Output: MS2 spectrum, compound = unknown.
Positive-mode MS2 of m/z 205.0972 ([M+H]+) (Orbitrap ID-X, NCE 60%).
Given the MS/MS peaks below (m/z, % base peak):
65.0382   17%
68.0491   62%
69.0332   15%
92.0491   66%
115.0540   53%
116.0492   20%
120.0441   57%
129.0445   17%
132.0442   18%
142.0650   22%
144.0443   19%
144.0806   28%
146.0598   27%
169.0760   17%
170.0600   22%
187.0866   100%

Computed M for [M+H]+: 205.0972 - 1.0073 = 204.0899
2 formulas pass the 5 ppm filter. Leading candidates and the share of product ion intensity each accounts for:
C11H12N2O2 +0.2 ppm, 93%
C6H13ClN6 +4.4 ppm, 26%
Anyone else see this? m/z 187.0866 fits C11H11N2O+ from C11H12N2O2 but nothing from C6H13ClN6.
Scoring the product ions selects C11H12N2O2 (mass error +0.2 ppm, RDBE 7).
Explained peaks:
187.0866 C11H11N2O+, loss of water (H2O)
170.0600 C11H8NO+, loss of H5NO
169.0760 C11H9N2+, loss of two waters (H4O2)
144.0443 C9H6NO+, loss of C2H7NO
142.0650 C10H8N+, loss of CH5NO2
129.0445 C8H5N2+, loss of C3H8O2
These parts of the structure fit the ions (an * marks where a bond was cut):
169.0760 *CCCc1nc(*)c2ccccc2n1
129.0445 *c1nc(*)c2ccccc2n1
Final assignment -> Pegamine, C11H12N2O2, c1cccc2c(O)nc(CCCO)nc12
NP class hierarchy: Alkaloids > Anthranilic acid alkaloids
Anyone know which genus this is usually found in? Peganum
